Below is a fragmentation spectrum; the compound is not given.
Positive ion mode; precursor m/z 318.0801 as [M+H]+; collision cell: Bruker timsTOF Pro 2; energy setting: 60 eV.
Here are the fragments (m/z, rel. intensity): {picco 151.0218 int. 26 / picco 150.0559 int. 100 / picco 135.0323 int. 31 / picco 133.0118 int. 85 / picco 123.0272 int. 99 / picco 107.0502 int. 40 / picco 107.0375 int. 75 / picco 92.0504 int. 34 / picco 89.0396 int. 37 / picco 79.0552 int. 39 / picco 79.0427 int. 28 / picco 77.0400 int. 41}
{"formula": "C16H15NO4S", "smiles": "COc1cc(NC(=O)C2CC2c2ccsc2)ccc1C(=O)O"}
